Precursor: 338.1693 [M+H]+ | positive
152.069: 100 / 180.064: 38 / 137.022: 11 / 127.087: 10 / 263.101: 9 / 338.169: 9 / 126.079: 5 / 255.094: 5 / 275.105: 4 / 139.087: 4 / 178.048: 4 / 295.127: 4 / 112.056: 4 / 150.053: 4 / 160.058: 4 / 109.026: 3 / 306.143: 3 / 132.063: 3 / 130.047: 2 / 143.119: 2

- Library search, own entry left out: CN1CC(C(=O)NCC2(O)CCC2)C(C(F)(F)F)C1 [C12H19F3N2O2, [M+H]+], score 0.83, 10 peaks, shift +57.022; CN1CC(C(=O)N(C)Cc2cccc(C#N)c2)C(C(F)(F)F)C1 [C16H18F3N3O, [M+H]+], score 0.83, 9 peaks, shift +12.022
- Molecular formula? C14H22F3N3O3
- Any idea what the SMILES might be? C1C(C(=O)N2CCN(CCOC)C(=O)C2)C(C(F)(F)F)CN1C
- Instrument: Bruker timsTOF Pro 2
- CE: 40 eV
- Collision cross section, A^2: 171.1
